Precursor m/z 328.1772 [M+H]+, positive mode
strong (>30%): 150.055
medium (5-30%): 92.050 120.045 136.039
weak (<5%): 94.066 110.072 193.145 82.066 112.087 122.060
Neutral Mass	327.1695
Formula	C17H21N5O2
Groups	amide, methoxy, pyridine, piperidine
Smiles	COc1nc(C)ccc1C(=O)N1CCC(Nc2cccnn2)CC1
Instrument	Bruker timsTOF Pro 2
Collision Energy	40 eV
Ccs	174.0
